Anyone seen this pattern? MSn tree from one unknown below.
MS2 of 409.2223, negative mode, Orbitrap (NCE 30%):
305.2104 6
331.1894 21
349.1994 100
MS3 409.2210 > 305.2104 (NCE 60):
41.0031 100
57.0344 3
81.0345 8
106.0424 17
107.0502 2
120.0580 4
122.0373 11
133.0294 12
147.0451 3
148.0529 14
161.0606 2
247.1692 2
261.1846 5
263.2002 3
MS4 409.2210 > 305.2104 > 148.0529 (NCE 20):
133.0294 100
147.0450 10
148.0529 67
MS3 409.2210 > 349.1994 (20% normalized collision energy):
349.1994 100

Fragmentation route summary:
C22H33O7- -(C3H4O4)-> C19H29O3- -(C10H21O)-> C9H8O2-
C22H33O7- -(C2H4O2)-> C20H29O5-
Question: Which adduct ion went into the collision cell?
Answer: [M-H]-
Question: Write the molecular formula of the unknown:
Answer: C22H34O7
Question: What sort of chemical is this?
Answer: Fatty alcohols
Question: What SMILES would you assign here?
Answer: CC(=O)OC(CCCCCCCCCC(C)O)Cc1cc(O)cc(O)c1C(=O)O
Question: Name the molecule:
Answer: 2-[(2R,12S)-2-acetyloxy-12-hydroxytridecyl]-4,6-dihydroxybenzoic acid
Question: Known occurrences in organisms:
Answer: Ononis viscosa
